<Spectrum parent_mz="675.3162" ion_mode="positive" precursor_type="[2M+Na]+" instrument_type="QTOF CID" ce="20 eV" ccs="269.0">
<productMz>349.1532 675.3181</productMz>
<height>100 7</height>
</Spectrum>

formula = C19H22N2O3
precursor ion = C38H44N4NaO6+
fragments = 349.1532 C19H22N2NaO3+
